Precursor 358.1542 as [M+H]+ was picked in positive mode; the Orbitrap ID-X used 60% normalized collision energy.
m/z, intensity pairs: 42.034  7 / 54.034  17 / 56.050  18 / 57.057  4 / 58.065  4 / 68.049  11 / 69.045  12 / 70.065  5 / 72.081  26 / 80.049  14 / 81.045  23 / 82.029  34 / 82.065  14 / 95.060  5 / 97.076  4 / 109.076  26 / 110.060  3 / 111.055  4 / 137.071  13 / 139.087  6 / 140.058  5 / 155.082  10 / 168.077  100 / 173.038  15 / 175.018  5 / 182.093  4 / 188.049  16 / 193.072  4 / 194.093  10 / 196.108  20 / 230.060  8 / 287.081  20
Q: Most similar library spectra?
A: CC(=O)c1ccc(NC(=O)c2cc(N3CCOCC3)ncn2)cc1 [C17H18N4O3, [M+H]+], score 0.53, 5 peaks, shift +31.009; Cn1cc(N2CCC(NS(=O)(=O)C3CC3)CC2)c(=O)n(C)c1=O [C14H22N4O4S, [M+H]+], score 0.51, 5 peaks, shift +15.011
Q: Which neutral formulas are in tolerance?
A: C12H25F2N5OS2 (+0.2 ppm), C14H23N5O4S (-0.4 ppm), C14H26ClF2N3OS (+4.5 ppm), C17H22F3N3S (-4.8 ppm); 35 CHNOPSFCl formulas within 5 ppm
Q: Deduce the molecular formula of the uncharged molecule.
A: C14H23N5O4S
Q: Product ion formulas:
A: 287.081 C10H15N4O4S+, 196.108 C9H14N3O2+, 168.077 C7H10N3O2+, 81.045 C4H5N2+, 72.081 C4H10N+
Q: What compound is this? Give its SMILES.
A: Cn1c(N2CCC(NS(=O)(=O)N3CCCC3)C2)cc(=O)n(C)c1=O
